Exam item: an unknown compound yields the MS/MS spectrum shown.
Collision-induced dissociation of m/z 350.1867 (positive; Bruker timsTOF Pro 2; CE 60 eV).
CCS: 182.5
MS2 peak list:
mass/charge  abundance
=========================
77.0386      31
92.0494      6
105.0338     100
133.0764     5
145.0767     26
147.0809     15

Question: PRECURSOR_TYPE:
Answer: [M+H]+
Question: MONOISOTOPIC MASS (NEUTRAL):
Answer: 349.1790
Question: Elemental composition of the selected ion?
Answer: C21H24N3O2+
Question: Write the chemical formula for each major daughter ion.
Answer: 145.0767 C9H9N2+; 105.0338 C7H5O+; 77.0386 C6H5+
Question: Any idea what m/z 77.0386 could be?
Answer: C6H5+
Question: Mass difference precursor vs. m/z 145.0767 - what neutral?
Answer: C12H15NO2
Question: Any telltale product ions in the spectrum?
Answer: 77.0386 = phenyl
Question: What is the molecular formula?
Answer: C21H23N3O2
Question: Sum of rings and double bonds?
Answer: 12
Question: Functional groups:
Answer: amide; benzene ring; imidazole
Question: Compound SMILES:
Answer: CN(CCc1nc2ccccc2[nH]1)C(=O)C1(c2ccccc2)CCCO1
Question: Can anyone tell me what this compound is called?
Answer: N-[2-(1H-1,3-benzodiazol-2-yl)ethyl]-N-methyl-2-phenyloxolane-2-carboxamide
